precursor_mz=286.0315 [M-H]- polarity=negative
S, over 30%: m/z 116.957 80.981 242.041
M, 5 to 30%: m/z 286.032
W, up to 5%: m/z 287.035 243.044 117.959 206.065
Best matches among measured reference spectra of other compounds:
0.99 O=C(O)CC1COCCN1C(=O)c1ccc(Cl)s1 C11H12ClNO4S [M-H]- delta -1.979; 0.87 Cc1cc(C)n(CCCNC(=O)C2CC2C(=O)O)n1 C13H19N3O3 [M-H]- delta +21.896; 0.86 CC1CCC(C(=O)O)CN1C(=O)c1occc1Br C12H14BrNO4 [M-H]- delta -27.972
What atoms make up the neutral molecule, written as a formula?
C12H14ClNO3S
Which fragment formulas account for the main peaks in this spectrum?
242.041 C11H13ClNOS-, 116.957 C4H2ClS-, 80.981 C4HS-
Q: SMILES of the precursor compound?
CC1CCC(C(=O)O)CN1C(=O)c1ccc(Cl)s1
Instrument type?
Bruker timsTOF Pro 2
Energy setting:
stepped 20/40/60 eV
Collision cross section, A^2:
167.1
